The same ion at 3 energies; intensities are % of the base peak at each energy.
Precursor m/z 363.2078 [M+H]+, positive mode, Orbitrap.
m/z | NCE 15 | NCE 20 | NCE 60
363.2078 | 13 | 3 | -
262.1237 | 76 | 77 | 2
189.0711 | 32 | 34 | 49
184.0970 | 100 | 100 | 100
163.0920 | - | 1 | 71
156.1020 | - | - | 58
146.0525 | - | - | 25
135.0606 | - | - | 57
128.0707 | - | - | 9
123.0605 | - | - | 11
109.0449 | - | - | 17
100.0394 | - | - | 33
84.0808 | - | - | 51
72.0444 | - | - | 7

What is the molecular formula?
C20H27FN2O3
Connectivity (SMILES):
CC1Cc2cc(F)ccc2C(C)N1C(=O)CCC(=O)N1CCC(O)CC1
